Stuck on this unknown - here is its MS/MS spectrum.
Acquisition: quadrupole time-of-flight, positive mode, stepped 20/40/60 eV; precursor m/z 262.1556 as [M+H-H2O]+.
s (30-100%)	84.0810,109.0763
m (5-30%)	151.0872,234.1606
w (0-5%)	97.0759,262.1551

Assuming [M+H-H2O]+, subtracting the adduct gives 262.1556 + 17.0033 = 279.1589 Da for the neutral.
With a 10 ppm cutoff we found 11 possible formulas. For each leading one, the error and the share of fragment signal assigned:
C11H22FN3O4 -2.0 ppm, 85%
C14H21N3O3 +2.1 ppm, 100%
C9H22ClN7O +5.2 ppm, 87%
C8H22N7O2P +5.8 ppm, 100%
Equal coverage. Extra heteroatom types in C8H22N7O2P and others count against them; C14H21N3O3 stands (+2.1 ppm, RDBE 6).
Working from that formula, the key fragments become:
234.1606 C13H20N3O+, loss of carbon monoxide (CO)
151.0872 C8H11N2O+, loss of C6H9NO
109.0763 C6H9N2+, loss of C8H11NO2
84.0810 C5H10N+, loss of C9H10N2O2
The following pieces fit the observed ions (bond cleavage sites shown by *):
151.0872 *c1cc(C2CCOCC2)[nH]n1
The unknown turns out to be N-[5-(oxan-4-yl)-1H-pyrazol-3-yl]-2-(oxolan-3-yl)acetamide; its formula is C14H21N3O3 and its SMILES is O=C(CC1CCOC1)Nc1cc(C2CCOCC2)[nH]n1.
FYI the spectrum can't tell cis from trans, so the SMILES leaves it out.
